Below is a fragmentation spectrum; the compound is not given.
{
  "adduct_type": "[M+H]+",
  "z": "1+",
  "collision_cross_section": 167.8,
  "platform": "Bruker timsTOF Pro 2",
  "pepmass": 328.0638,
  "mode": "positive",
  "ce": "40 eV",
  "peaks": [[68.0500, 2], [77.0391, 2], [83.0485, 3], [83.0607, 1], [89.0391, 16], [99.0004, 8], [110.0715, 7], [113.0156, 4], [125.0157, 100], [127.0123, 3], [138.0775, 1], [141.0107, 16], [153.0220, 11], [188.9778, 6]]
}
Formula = C12H14ClN5O2S
Smiles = Cc1ccc(S(=O)(=O)N2CCC(c3nn[nH]n3)C2)c(Cl)c1
